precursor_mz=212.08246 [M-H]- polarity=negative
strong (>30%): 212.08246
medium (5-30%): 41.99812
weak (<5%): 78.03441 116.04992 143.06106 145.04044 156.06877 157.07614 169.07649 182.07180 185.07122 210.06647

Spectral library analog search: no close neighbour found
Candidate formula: C12H11N3O
Formula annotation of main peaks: 41.99812 CNO-
Which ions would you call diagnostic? 41.99812 = cyanate
Predicted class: Pyrrolopyridines
Which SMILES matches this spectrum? O=C1NCCc2[nH]c(-c3ccncc3)cc21
Instrument: Orbitrap ID-X
Which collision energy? stepped or merged NCE 20/60
